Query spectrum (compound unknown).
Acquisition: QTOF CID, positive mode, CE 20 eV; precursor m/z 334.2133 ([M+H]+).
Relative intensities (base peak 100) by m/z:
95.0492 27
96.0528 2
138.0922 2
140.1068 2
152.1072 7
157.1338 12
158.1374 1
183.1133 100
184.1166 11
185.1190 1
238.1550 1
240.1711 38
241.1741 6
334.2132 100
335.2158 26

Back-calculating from [M+H]+, 334.2133 - 1.0073 yields a neutral mass of 333.2060 Da.
Exam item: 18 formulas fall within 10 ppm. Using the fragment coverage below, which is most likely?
C15H28FN3O4 -1.1 ppm, 77%
C18H27N3O3 +2.3 ppm, 78%
C12H28N7O2P +5.4 ppm, 79%
C11H24FN9O2 +7.0 ppm, 78%
C15H31N3O3S -7.8 ppm, 80%
Tie-break: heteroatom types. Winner C18H27N3O3 (+2.3 ppm, RDBE 7); runner-up C15H31N3O3S needs more element kinds.
Fragment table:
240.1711 C12H22N3O2+, loss of C6H6O
183.1133 C9H15N2O2+, loss of C9H13NO
157.1338 C8H17N2O+, loss of C10H11NO2
152.1072 C9H14NO+, loss of C9H14N2O2
95.0492 C6H7O+, loss of C12H21N3O2
Conclusion: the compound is C1CC1N(C(=O)NCC1CN2CCCC2CO1)C(C)c1ccco1, formula C18H27N3O3.
